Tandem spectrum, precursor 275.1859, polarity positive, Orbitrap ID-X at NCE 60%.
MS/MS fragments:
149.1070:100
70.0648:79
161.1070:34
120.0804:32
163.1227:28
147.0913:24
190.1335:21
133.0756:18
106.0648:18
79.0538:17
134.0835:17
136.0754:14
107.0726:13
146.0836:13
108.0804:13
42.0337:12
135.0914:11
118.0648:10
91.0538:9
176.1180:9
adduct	[M+H]+
neutral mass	274.1794
precursor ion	C15H23N4O+
fragments	161.1070 C10H13N2+, 149.1070 C9H13N2+, 70.0648 C4H8N+
formula	C15H22N4O
rdbe	7
groups	amide; tertiary amine; aniline nitrogen; pyridine
smiles	C=CCNC(=O)CN1CCc2ccnc(N(C)C)c2C1
